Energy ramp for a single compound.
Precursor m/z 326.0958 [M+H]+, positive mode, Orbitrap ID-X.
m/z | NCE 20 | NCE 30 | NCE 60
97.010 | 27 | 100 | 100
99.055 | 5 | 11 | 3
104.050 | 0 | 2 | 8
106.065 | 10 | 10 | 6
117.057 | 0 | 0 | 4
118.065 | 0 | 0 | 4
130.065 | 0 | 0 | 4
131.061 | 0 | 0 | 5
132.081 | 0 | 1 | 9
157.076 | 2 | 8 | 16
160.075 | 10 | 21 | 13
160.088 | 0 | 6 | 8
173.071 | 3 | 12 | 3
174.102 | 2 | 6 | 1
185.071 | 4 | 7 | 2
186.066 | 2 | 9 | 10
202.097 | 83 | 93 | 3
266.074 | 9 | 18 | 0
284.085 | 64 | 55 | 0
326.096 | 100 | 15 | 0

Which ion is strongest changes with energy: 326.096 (C17H16N3O2S+) at the low end, 97.010 (C5H5S+) at the high end.
{"fragments": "284.085 C15H14N3OS+; 266.074 C15H12N3S+; 202.097 C11H12N3O+; 160.075 C10H10NO+; 106.065 C7H8N+; 97.010 C5H5S+", "formula": "C17H15N3O2S", "smiles": "O=C1CC(c2noc(Cc3cccs3)n2)CN1c1ccccc1"}
